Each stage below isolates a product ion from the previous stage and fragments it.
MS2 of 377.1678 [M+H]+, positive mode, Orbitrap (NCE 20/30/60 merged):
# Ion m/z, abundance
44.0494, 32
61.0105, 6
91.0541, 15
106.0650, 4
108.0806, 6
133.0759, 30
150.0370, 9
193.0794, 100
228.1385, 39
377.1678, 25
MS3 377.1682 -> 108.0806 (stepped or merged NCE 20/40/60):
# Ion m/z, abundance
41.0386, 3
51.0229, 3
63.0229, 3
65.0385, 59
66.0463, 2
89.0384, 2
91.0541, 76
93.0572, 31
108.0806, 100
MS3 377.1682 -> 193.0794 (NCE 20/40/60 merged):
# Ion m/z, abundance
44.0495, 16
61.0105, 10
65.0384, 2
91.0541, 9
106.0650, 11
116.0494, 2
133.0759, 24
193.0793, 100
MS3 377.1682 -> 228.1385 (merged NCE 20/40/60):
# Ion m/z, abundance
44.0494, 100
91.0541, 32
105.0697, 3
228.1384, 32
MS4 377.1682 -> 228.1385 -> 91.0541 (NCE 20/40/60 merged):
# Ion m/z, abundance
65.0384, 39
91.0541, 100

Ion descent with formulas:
C23H25N2OS+ -(C16H15NOS)-> C7H10N+
C23H25N2OS+ -(C13H12O)-> C10H13N2S+
formula	C23H24N2OS
smiles	Cc1ccccc1NC(S)=NCCOc1ccccc1Cc1ccccc1
